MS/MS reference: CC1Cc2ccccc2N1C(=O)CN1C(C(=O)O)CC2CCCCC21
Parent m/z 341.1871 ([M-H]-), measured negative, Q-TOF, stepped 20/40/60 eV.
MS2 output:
strong (>30%): 341.187 [C20H25N2O3-] 180.103 [C10H14NO2-] 208.098 [C11H14NO3-] 132.082 [C9H10N-] 116.050 [C8H6N-]
medium (5-30%): 130.066 [C9H8N-] 164.108 [C10H14NO-]
weak (<5%): 136.113 [C9H14N-]
Collision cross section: 182.0
